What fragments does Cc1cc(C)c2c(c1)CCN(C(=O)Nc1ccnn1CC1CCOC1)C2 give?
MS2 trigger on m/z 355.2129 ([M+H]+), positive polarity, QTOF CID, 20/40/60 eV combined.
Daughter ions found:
(122.0359,44) C5H4N3O+
(145.1001,52)
(162.1287,114) C11H16N+
(170.0978,106) C12H12N+
(173.0845,65) C9H9N4+
(188.1081,221) C12H14NO+
(194.0932,1000) C9H12N3O2+
(355.2129,516) C20H27N4O2+
CCS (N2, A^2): 192.0
